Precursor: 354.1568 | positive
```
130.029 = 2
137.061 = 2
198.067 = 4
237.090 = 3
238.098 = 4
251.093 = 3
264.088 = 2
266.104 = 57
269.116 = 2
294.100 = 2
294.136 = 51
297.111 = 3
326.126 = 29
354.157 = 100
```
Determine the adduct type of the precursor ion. [M+H]+
Empirical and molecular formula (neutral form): C18H19N5O3
Product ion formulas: 326.126 C16H16N5O3+, 294.136 C16H16N5O+, 266.104 C14H12N5O+
From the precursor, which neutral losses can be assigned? C2H4 (ethylene) to 326.126
Record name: methyl 3-(3-ethyl-4-oxo-3,4-dihydrophthalazin-1-yl)-5H,6H,7H,8H-[1,2,4]triazolo[4,3-a]pyridine-7-carboxylate
Which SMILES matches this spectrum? CCn1nc(-c2nnc3n2CCC(C(=O)OC)C3)c2ccccc2c1=O
Instrument: Bruker timsTOF Pro 2
Collision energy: 40 eV
Collision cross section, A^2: 184.5
